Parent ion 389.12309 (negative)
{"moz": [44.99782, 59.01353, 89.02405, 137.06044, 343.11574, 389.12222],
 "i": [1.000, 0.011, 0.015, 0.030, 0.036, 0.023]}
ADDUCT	[M+HCOO]-
NEUTRAL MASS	344.1260
FORMULA	C19H20O6
FRAGMENTS	343.11574 C19H19O6-, 44.99782 CHO2-
CLASS	Organoheterocyclic compounds > Lactones > Gamma butyrolactones
NP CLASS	Terpenoids > Diterpenoids
SMILES	CC1C(O)C2OC(=O)C3=C2C(CCC3)C12CC(c1ccoc1)OC2=O
NAME	Teucrin A
REPORTED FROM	Teucrium chamaedrys, Teucrium divaricatum and 5 more
INSTRUMENT	Orbitrap ID-X
COLLISION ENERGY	stepped or merged NCE 15/20/60
